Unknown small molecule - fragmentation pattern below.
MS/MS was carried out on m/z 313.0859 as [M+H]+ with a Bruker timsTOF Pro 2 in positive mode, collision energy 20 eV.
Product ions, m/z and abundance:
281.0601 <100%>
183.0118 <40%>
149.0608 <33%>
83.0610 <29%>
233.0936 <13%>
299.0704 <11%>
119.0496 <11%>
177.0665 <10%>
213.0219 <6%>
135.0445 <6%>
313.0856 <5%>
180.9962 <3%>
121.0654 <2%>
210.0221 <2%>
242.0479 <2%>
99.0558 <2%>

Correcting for [M+H]+, the parent compound comes out at 313.0859 - 1.0073 = 312.0786 Da.
Elemental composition C13H16N2O5S (+2.0 ppm, RDBE 7), picked from 67 formulas within 10 ppm.
Annotated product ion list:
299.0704 C12H15N2O5S+, loss of CH2
281.0601 C12H13N2O4S+, loss of methanol (CH4O)
213.0219 C9H9O4S+, loss of C4H8N2O
183.0118 C8H7O3S+, loss of C5H10N2O2
149.0608 C9H9O2+, loss of C4H8N2O3S
135.0445 C8H7O2+, loss of C5H10N2O3S
119.0496 C8H7O+, loss of C5H10N2O4S
83.0610 C4H7N2+, loss of C9H10O5S
Identified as COC(=O)c1ccc(C)c(S(=O)(=O)N2CC(=O)N(C)C2)c1 (molecular formula C13H16N2O5S).
